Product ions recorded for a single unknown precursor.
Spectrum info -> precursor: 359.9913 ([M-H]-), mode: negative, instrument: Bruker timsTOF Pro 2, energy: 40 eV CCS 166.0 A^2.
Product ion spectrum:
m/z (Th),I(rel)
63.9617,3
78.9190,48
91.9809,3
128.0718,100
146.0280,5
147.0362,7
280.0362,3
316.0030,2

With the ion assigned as [M-H]-, the free molecule has mass 359.9913 + 1.0073 = 360.9986.
Elemental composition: C13H16BrNO4S, +0.7 ppm, RDBE 6.
Explaining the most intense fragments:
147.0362 C5H9NO2S-, loss of C8H6BrO2
146.0280 C5H8NO2S-, loss of C8H7BrO2
128.0718 C6H10NO2-, loss of C7H5BrO2S
78.9190 Br-, loss of C13H15NO4S; bromide
Interpreted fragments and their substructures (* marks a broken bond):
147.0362 *C1CCCN(S(*)(=O)=O)C1
146.0280 *C1CCCN(S(*)(=O)=O)C1
128.0718 *N1CCCC(C(=O)O)C1
Everything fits O=C(O)C1CCCN(S(=O)(=O)Cc2ccccc2Br)C1, a C13H16BrNO4S molecule.
